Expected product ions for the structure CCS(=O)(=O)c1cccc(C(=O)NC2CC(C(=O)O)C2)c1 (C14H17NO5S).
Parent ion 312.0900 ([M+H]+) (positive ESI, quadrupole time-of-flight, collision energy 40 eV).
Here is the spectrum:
'197.0273': 1000 (C9H9O3S+)
'168.9961': 295 (C7H5O3S+)
'141.0009': 288 (C6H5O2S+)
'169.0324': 166 (C8H9O2S+)
'199.0231': 76
'104.0262': 63 (C7H4O+)
'122.9904': 51 (C6H3OS+)
'157.0892': 38 (C11H11N+)
Collision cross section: 176.2
